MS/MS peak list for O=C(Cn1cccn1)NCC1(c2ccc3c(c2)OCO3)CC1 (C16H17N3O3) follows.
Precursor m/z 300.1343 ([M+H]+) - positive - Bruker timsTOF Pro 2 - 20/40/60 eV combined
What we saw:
m/z	Intensität
147.045	100
145.066	67
175.076	48
117.070	38
115.055	36
89.039	36
135.045	35
126.066	29
300.135	26
91.055	19
214.087	17
117.034	16
Collision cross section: 161.1
